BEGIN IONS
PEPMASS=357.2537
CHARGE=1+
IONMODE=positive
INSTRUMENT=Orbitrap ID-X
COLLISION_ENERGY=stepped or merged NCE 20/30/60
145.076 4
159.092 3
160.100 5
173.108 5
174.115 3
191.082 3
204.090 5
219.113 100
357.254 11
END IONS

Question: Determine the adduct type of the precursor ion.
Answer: [M]+
Question: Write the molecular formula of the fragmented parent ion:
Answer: C22H33N2O2+
Question: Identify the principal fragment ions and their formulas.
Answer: 219.113 C12H15N2O2+, 204.090 C11H12N2O2+, 173.108 C11H13N2+
Question: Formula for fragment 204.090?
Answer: C11H12N2O2+
Question: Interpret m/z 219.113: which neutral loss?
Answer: C10H18
Question: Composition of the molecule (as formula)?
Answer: C22H33N2O2+
Question: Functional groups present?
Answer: ester, benzene ring, imidazole
Question: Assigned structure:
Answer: c1(CC)n(CC(=O)OC2CC(C)CCC2C(C)C)c2ccccc2[n+]1C
